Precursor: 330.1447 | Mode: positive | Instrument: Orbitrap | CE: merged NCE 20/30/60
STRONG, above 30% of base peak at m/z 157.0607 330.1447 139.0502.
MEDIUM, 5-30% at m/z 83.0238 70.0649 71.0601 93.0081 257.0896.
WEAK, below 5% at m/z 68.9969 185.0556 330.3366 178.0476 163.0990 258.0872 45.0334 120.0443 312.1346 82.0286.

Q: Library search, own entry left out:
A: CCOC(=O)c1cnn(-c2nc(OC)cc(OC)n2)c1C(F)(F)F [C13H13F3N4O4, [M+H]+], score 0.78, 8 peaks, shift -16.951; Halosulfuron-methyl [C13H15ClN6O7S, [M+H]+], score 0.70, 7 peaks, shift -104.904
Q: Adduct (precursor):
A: [M+H]+
Q: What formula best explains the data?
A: C17H19N3O4
Q: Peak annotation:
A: 139.0502 C6H7N2O2+; 93.0081 C4HN2O+; 70.0649 C4H8N+
Q: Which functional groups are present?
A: amide, methoxy, benzene ring, pyrimidine
Q: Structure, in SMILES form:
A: CCC1CN(C(=O)c2nc(OC)cc(OC)n2)c2ccccc2O1
